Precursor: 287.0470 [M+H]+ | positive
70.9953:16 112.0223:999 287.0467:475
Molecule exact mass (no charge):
286.0388
Which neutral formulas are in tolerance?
C8H11N6O2PS (-1.6 ppm), C12H9F3N2OS (+3.3 ppm), C11H20Cl2S2 (+4.8 ppm), C15H8F2N2S (+7.3 ppm), C9H10N4O5S (+8.9 ppm); 54 CHNOPSFCl formulas within 10 ppm
Formula:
C12H9F3N2OS
Identify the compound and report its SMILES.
Cc1nc(CNC(=O)c2c(F)ccc(F)c2F)cs1
MS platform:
Bruker timsTOF Pro 2
CE:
20 eV
